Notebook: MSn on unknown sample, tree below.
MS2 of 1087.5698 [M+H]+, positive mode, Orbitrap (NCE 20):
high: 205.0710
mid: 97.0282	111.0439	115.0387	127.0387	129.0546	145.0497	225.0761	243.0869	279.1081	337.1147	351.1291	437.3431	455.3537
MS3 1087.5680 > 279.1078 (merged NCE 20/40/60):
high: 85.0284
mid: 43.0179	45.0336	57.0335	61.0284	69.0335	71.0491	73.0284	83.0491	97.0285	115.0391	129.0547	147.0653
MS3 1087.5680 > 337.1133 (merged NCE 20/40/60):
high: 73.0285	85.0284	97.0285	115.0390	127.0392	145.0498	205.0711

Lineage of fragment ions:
C54H87O22+ -(C43H68O14)-> C11H19O8+
C54H87O22+ -(C41H66O12)-> C13H21O10+
Formula	C54H86O22
Smiles	C1(O)C(O)C(OC2C(OC3C(OC4CCC5(C)C(CCC6(C)C5CC=C5C7CC(C)(C)CCC7(C(=O)O)CCC56C)C4(C)CO)OC(CO)C(O)C3O)OCC(O)C2O)OC(C)C1OC1OCC(O)C(OC(C)=O)C1O
